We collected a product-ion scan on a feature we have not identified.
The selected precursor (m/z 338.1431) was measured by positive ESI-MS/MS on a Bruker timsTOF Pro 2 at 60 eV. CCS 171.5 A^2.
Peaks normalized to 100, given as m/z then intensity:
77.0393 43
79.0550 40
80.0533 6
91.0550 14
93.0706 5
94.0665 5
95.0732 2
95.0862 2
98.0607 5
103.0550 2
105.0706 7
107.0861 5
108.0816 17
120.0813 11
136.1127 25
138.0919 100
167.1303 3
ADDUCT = [M+H]+
NEUTRAL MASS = 337.1348
PRECURSOR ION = C17H24NO4S+
FRAGMENTS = 138.0919 C8H12NO+, 136.1127 C9H14N+, 108.0816 C7H10N+, 79.0550 C6H7+, 77.0393 C6H5+
DIAGNOSTIC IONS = 77.0393 = phenyl
FORMULA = C17H23NO4S
RDBE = 7
GROUPS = methoxy; sulfonamide; benzene ring; morpholine
SMILES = COc1ccccc1S(=O)(=O)N1CCOC2(CC3CCC2C3)C1
